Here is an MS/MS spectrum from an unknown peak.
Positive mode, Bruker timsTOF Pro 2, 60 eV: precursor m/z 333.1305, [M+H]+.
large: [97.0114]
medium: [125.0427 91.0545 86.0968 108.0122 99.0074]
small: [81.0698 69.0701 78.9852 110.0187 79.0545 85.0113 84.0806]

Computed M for [M+H]+: 333.1305 - 1.0073 = 332.1232
Formula: C14H24N2O3S2, +1.2 ppm, RDBE 4 (one of 70 candidates at 10 ppm).
Working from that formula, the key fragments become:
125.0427 C7H9S+, loss of C7H16N2O3S
108.0122 C2H6NO2S+, loss of C12H19NOS
97.0114 C5H5S+, loss of C9H20N2O3S
86.0968 C5H12N+, loss of C9H13NO3S2; leucine/isoleucine immonium
81.0698 C6H9+, loss of C8H16N2O3S2
The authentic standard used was 2-methanesulfonamido-3-methyl-N-[1-(thiophen-2-yl)propan-2-yl]pentanamide, C14H24N2O3S2, SMILES CCC(C)C(NS(C)(=O)=O)C(=O)NC(C)Cc1cccs1.
